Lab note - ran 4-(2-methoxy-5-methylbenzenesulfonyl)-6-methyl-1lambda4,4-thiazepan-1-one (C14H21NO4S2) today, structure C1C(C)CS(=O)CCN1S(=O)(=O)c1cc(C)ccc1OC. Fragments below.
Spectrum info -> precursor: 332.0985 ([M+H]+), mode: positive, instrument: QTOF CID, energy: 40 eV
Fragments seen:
77.0397 Th / 227 (C6H5+); 84.0818 Th / 268 (C5H10N+); 87.0274 Th / 158 (C4H7S+); 91.0549 Th / 1000 (C7H7+); 93.0706 Th / 307 (C7H9+); 101.0427 Th / 176 (C5H9S+); 109.0655 Th / 90 (C7H9O+); 111.0268 Th / 49 (C6H7S+); 114.0379 Th / 67 (C5H8NS+); 116.0533 Th / 49 (C5H10NS+); 121.0656 Th / 78 (C8H9O+); 122.0728 Th / 97 (C8H10O+); 130.0694 Th / 174 (C6H12NS+); 137.0605 Th / 153; 139.0219 Th / 104 (C7H7OS+); 185.0275 Th / 221 (C8H9O3S+)
